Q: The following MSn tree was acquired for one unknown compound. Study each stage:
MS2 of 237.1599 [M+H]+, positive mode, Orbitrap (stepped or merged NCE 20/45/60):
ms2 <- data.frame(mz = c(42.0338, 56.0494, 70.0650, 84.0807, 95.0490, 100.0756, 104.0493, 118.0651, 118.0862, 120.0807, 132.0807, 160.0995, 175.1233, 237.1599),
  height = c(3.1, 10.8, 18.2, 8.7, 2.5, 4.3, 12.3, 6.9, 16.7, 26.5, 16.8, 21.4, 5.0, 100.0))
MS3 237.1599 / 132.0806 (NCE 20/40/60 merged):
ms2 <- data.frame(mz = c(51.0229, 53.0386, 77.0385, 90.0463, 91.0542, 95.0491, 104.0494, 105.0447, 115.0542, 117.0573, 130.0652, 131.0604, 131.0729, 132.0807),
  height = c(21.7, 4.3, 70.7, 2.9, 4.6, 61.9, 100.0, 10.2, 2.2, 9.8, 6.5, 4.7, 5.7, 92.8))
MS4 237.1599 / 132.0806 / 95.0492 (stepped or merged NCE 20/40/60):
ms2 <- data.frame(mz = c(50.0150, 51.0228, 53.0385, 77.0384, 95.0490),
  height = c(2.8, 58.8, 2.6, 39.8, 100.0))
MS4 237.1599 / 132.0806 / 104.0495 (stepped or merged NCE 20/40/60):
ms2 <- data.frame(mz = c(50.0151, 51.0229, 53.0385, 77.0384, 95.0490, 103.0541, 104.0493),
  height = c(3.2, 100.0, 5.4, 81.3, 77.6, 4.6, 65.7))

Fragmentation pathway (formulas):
C13H21N2O2+, minus C4H11NO2 gives C9H10N+, minus C2H4 gives C7H6N+
formula	C13H20N2O2
smiles	OCC(O)CN1CCN(c2ccccc2)CC1
